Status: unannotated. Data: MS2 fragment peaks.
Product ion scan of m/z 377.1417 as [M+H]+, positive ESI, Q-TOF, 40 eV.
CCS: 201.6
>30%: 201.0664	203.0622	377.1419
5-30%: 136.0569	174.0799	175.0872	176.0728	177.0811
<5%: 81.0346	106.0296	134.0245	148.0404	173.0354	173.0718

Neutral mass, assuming [M+H]+: 377.1417 - 1.0073 = 376.1344 Da.
Taking C21H17FN4O2 from the 123 candidates at 10 ppm (+2.3 ppm error, RDBE 15).
Identify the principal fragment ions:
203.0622 C11H8FN2O+, loss of C10H10N2O
201.0664 C11H9N2O2+, loss of C10H9FN2
177.0811 C10H10FN2+, loss of C11H8N2O2
Matched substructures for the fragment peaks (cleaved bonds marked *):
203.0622 *C(=O)c1cnn(-c2ccccc2F)c1C
201.0664 *C(=O)Nc1ccc2nc(C3CC3)oc2c1
177.0811 *c1cnn(-c2ccccc2F)c1C
Output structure c1nn(-c2ccccc2F)c(C)c1C(=O)Nc1ccc2nc(C3CC3)oc2c1, formula C21H17FN4O2.
Caveat: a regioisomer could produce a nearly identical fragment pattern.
